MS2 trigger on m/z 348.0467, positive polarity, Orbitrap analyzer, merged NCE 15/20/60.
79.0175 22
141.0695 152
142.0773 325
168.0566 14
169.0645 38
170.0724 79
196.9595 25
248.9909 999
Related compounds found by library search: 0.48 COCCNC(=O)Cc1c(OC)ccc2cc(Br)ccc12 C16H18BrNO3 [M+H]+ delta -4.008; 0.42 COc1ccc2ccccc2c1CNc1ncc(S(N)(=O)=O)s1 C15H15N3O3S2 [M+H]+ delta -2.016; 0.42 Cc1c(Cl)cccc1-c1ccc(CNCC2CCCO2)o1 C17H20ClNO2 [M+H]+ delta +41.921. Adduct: [M+H]+. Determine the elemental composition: C14H14BrN5O. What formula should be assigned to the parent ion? C14H15BrN5O+. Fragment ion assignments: 248.9909 C12H10BrO+; 169.0645 C12H9O+; 142.0773 C11H10+; 141.0695 C11H9+. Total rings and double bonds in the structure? 10. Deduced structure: N(Cc1ccc(-c2ccc(Br)c(C)c2)o1)c1nnnn1C. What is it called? N-{[5-(4-bromo-3-methylphenyl)furan-2-yl]methyl}-1-methyl-1H-tetrazol-5-amine.
